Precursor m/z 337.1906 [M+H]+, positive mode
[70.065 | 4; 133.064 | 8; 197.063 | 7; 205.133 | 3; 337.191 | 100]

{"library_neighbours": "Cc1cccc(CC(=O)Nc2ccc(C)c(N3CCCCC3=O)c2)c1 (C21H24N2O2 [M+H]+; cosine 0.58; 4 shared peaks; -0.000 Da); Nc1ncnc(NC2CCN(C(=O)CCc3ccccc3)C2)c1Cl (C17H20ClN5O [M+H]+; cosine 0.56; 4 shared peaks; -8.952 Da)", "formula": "C21H24N2O2", "smiles": "Cc1cc(NC(=O)CCc2ccccc2)ccc1N1CCCCC1=O", "instrument": "Orbitrap ID-X", "collision_energy": "20% (normalized)"}
